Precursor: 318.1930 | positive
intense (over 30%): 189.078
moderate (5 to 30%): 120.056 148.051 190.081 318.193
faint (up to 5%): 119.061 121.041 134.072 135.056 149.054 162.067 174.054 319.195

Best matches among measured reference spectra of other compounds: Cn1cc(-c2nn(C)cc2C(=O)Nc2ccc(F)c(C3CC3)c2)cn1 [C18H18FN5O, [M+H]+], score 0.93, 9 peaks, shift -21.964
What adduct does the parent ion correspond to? [M+H]+
Q: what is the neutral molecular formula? C16H23N5O2
Exercise: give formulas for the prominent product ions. 189.078 C9H9N4O+; 148.051 C7H6N3O+; 120.056 C6H6N3+
IHD? 8
Tentative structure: CC(C)C1CN(C(=O)c2cn(C)nc2-c2cnn(C)c2)CCO1
Compound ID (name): 1,1'-dimethyl-4-[2-(propan-2-yl)morpholine-4-carbonyl]-1H,1'H-3,4'-bipyrazole
Instrument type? Bruker timsTOF Pro 2
Collision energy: stepped 20/40/60 eV
CCS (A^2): 184.8
